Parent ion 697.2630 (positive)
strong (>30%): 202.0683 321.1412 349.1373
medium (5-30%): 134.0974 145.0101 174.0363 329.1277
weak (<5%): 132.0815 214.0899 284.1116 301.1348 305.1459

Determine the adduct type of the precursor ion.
[2M+H]+
Molecular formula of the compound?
C18H18F2N2O3
MS2 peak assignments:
321.1412 C17H19F2N2O2+, 174.0363 C7H6F2NO2+, 145.0101 C6H3F2O2+
Structure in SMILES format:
O=C1NCCCN(C(=O)c2ccc(C(F)F)o2)C1Cc1ccccc1
MS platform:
Bruker timsTOF Pro 2
Collision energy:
stepped 20/40/60 eV
Collision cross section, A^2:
250.8
